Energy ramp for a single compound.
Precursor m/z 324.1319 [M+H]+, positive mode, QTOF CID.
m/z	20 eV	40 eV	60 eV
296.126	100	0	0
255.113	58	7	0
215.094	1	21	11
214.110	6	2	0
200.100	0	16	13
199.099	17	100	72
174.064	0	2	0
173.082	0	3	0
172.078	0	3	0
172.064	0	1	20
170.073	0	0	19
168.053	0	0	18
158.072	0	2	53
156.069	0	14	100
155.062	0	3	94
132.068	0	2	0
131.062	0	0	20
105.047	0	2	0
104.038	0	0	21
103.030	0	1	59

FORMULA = C14H13N9O
SMILES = Cc1cc(C)n(-c2ccc(-c3noc(Cn4cnnn4)n3)cn2)n1
